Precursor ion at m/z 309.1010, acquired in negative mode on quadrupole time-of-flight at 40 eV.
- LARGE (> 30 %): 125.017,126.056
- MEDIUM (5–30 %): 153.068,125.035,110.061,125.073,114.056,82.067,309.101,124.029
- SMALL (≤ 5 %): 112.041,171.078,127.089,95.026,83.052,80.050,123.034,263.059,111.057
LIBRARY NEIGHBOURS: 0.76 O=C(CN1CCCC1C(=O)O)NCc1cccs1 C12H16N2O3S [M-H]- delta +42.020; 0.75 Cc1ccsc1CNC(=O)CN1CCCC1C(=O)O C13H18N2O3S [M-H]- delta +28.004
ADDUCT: [M-H]-
NEUTRAL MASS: 310.1084
CANDIDATE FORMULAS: C15H19ClN2O3 (-0.5 ppm), C8H18F4N4O2S (-1.2 ppm), C9H20ClN6O2P (+2.9 ppm), C13H18ClF3N2O (+7.4 ppm); 45 CHNOPSFCl formulas within 10 ppm
FORMULA: C15H19ClN2O3
FRAGMENTS: 153.068 C7H9N2O2-, 126.056 C6H8NO2-, 125.073 C6H9N2O-, 125.035 C5H5N2O2-, 125.017 C7H6Cl-, 114.056 C5H8NO2-, 110.061 C6H8NO-, 82.067 C5H8N-
NAME: (2R)-1-({[2-(4-chlorophenyl)ethyl]carbamoyl}methyl)pyrrolidine-2-carboxylic acid
SMILES: C(Cc1ccc(Cl)cc1)NC(=O)CN1CCCC1C(=O)O
